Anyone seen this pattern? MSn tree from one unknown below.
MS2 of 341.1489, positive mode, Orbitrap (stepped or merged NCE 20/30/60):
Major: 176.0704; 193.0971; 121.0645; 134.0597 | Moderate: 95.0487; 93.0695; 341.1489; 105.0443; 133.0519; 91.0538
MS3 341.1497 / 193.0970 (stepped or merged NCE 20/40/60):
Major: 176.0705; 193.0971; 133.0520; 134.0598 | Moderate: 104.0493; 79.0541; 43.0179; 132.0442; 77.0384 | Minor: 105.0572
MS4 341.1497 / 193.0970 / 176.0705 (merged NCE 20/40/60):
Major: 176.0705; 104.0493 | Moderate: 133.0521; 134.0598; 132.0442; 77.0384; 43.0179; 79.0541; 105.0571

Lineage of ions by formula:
C19H21N2O4+, minus C9H8O2 gives C10H13N2O2+, minus H3N gives C10H10NO2+
What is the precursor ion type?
[M+H]+
What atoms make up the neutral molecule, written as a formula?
C19H20N2O4
Please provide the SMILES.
O=C(NCc1ccc(-c2c(C)noc2C)o1)C(C)Oc1ccccc1
